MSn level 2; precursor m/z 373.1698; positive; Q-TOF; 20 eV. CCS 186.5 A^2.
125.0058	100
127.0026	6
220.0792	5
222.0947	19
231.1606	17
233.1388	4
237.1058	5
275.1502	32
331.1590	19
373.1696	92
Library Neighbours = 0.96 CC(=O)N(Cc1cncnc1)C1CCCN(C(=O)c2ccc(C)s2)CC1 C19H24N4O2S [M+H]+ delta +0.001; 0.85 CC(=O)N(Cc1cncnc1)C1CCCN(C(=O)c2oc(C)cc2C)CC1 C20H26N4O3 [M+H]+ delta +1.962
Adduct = [M+H]+
Candidate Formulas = C19H24N4O2S (+1.4 ppm), C11H29ClN8S2 (-5.3 ppm), C13H24ClF3N6O (-7.3 ppm), C17H23F3N4S (+8.0 ppm); 83 CHNOPSFCl formulas within 10 ppm
Formula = C19H24N4O2S
Precursor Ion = C19H25N4O2S+
Fragments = 331.1590 C17H23N4OS+; 275.1502 C14H19N4O2+; 237.1058 C12H17N2OS+; 233.1388 C12H17N4O+; 231.1606 C13H19N4+; 222.0947 C12H16NOS+; 220.0792 C12H14NOS+; 125.0058 C6H5OS+
Neutral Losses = C2H2O (ketene) to 331.1590
Smiles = CC(=O)N(Cc1cncnc1)C1CCCN(C(=O)c2sccc2C)CC1
Name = N-[1-(3-methylthiophene-2-carbonyl)azepan-4-yl]-N-[(pyrimidin-5-yl)methyl]acetamide
